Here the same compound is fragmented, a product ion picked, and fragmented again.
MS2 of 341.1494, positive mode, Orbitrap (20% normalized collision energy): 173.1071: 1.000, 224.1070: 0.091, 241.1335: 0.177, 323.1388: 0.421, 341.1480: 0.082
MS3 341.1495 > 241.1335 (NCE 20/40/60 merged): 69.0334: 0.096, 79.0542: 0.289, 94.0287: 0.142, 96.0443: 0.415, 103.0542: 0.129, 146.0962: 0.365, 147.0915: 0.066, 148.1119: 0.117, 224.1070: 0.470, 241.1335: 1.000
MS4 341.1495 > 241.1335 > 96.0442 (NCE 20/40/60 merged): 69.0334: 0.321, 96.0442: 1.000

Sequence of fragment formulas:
C19H21N2O4+ -(C4H4O3)-> C15H17N2O+ -(C10H11N)-> C5H6NO+
{"adduct": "[M+H]+", "formula": "C19H20N2O4", "smiles": "C1(c2ccc(CC)cc2)CC(c2ccco2)=NN1C(=O)CCC(=O)O"}
